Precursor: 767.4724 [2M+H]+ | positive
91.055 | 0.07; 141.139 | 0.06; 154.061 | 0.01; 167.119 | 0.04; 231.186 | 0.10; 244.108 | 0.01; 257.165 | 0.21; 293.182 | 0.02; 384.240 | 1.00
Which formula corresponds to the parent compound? C21H29N5O2
What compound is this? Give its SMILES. COc1nn(C)cc1NC(=O)N1CCC2(CCN(Cc3ccccc3)CC2)C1
Molecule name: 8-benzyl-N-(3-methoxy-1-methyl-1H-pyrazol-4-yl)-2,8-diazaspiro[4.5]decane-2-carboxamide
Which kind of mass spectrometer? Bruker timsTOF Pro 2
Energy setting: 60 eV
Collision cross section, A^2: 282.7
